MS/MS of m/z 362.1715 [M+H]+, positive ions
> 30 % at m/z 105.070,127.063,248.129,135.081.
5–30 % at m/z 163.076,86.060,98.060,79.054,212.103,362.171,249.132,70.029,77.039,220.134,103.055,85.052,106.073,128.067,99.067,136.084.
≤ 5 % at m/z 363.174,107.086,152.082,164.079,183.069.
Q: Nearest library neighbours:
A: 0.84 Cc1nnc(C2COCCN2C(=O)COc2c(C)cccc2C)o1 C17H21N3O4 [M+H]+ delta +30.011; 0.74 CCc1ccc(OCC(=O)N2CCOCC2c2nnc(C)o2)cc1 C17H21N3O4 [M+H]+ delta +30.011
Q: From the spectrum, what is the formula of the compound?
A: C18H23N3O5
Q: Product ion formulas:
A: 248.129 C14H18NO3+; 163.076 C10H11O2+; 135.081 C9H11O+; 127.063 C6H9NO2+; 105.070 C8H9+
Q: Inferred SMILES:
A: COCc1nc(C2COCCN2C(=O)COc2c(C)cccc2C)no1
Q: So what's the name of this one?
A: 2-(2,6-dimethylphenoxy)-1-{3-[5-(methoxymethyl)-1,2,4-oxadiazol-3-yl]morpholin-4-yl}ethan-1-one
Q: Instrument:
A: Bruker timsTOF Pro 2
Q: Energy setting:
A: stepped 20/40/60 eV
Q: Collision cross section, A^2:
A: 187.8
